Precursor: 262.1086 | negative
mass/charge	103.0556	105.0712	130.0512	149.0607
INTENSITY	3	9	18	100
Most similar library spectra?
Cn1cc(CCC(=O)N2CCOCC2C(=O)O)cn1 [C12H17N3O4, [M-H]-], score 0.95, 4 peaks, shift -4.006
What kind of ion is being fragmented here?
[M-H]-
Which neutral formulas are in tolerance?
C14H17NO4 (+0.5 ppm), C7H14F5N5 (-4.0 ppm), C15H18FNS (+5.6 ppm), C7H14FN7O3 (+6.3 ppm), C12H14FN5O (-9.0 ppm); 15 CHNOPSFCl formulas within 10 ppm
Which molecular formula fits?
C14H17NO4
Main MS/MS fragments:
130.0512 C5H8NO3-, 105.0712 C8H9-, 103.0556 C8H7-
Note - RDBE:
7
Present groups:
carboxylic acid; amide; benzene ring; morpholine
Give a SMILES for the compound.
O=C(O)C1COCCN1C(=O)CCc1ccccc1
Instrument:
Bruker timsTOF Pro 2
Collision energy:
40 eV
CCS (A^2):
164.5
